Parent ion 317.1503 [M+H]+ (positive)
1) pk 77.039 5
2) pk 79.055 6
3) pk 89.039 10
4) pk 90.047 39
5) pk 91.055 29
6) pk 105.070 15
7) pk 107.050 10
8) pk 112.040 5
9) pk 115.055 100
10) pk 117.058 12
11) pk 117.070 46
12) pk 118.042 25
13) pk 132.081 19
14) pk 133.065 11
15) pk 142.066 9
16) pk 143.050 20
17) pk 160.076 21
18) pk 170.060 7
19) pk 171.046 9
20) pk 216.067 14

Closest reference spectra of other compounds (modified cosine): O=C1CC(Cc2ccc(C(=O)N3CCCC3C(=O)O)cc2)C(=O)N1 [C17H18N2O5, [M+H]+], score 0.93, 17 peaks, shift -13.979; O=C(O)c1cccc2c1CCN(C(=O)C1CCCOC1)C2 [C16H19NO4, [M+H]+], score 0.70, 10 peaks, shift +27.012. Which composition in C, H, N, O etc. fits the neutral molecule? C17H20N2O4. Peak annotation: 117.070 C9H9+; 115.055 C9H7+; 90.047 C7H6+. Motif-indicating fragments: 91.055 = benzyl/tropylium. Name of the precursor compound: 3-({4-[(2R)-2-(hydroxymethyl)pyrrolidine-1-carbonyl]phenyl}methyl)pyrrolidine-2,5-dione. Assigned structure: O=C1CC(Cc2ccc(C(=O)N3CCCC3CO)cc2)C(=O)N1. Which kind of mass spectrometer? Bruker timsTOF Pro 2. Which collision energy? 60 eV. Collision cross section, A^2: 179.1.
